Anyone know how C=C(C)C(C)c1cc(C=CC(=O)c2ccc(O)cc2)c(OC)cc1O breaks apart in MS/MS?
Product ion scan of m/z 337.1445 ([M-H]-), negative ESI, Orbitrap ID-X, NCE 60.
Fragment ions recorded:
305.117:30 289.086:28 229.086:50 201.091:102 187.076:618 185.060:54 120.021:40 108.021:56 93.034:999 92.026:94
